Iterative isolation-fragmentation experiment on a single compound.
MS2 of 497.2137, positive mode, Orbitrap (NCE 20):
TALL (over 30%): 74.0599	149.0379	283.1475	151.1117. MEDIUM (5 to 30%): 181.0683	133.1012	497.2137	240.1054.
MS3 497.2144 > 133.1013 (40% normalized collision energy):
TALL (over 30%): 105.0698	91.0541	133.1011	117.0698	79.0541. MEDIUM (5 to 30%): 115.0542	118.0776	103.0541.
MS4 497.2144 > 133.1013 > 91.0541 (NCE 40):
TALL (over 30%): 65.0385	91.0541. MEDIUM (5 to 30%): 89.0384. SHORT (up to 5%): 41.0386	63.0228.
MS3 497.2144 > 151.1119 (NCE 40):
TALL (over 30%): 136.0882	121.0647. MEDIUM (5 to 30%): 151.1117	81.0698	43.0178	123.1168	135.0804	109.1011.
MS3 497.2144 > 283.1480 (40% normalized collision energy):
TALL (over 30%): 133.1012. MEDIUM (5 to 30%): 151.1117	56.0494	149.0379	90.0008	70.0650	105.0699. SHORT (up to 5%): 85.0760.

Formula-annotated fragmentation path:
C24H37N2O5S2+ -(C14H24N2O5S2)-> C10H13+ -(C3H6)-> C7H7+
{"adduct": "[M+H]+", "formula": "C24H36N2O5S2", "smiles": "Cc1cc(C)c(C)c(S(=O)(=O)NCCN(CCO)S(=O)(=O)c2c(C)c(C)cc(C)c2C)c1C"}
